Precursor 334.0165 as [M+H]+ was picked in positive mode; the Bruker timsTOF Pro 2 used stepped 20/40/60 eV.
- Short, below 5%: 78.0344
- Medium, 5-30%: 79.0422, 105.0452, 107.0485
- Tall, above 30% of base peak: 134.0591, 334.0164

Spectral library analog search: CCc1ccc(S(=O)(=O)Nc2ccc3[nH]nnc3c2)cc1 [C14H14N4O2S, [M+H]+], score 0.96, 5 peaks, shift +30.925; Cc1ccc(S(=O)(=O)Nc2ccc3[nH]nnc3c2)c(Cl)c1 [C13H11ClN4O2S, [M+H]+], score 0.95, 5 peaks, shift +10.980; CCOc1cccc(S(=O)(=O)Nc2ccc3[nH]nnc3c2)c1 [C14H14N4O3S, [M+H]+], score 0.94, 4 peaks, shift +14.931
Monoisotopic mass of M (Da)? 333.0087
Neutral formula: C13H8ClN5O2S
Elucidated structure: N#Cc1ccc(S(=O)(=O)Nc2ccc3[nH]nnc3c2)cc1Cl
Common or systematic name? N-(1H-1,2,3-benzotriazol-5-yl)-3-chloro-4-cyanobenzene-1-sulfonamide
